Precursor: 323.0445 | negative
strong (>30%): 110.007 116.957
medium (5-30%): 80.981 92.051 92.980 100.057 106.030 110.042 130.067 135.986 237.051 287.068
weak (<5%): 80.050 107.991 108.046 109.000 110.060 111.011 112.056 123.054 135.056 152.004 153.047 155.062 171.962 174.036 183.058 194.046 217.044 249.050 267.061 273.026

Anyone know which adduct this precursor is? [M-H]-
Candidate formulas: C7H19Cl2N4O4P (-1.0 ppm), C12H15ClF2N2O2S (+2.1 ppm), C13H13F4O3P (-6.4 ppm); 100 CHNOPSFCl formulas within 10 ppm
Predicted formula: C12H15ClF2N2O2S
Deduced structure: O=C(NCc1ccc(Cl)s1)N1CCC(F)(F)C(CO)C1
Instrument: Bruker timsTOF Pro 2
CE: 40 eV
CCS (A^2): 166.8
